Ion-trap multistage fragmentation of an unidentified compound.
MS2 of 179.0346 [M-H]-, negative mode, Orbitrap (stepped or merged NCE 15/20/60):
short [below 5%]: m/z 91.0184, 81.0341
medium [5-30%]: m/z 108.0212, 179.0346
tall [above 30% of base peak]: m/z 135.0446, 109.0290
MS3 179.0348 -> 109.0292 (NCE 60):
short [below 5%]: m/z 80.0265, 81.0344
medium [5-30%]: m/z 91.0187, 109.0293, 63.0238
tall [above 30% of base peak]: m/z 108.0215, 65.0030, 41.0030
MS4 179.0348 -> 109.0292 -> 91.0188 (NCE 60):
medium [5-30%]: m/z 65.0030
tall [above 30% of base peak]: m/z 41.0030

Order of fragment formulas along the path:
C9H7O4- -(C3H2O2)-> C6H5O2- -(H2O)-> C6H3O-
- Molecular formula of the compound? C9H8O4
- Assigned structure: C(=O)(O)C1COc2ccccc2O1
